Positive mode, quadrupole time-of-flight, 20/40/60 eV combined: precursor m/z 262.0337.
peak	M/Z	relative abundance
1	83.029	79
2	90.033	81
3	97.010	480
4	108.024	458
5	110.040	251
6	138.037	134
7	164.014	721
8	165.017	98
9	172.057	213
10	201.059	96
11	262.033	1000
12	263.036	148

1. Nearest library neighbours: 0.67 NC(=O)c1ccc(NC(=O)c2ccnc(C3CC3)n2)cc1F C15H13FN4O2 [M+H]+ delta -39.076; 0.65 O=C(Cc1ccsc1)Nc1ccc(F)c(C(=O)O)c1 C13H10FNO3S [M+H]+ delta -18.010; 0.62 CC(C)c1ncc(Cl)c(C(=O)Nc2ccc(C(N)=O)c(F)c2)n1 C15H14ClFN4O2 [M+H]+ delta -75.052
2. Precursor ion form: [M+H-CH3OH]+
3. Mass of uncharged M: 293.0522
4. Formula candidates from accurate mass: C14H12FNO3S (+1.5 ppm), C9H15N3O4S2 (+7.6 ppm), C13H15Cl2F2N (-7.9 ppm), C14H9F2NO4 (+9.1 ppm); 51 CHNOPSFCl formulas within 10 ppm
5. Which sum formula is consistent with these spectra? C14H12FNO3S
6. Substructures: ester; amide; methoxy; benzene ring; thiophene; aryl fluoride
7. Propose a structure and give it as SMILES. c1(F)ccc(C(=O)OC)cc1NC(=O)Cc1cccs1
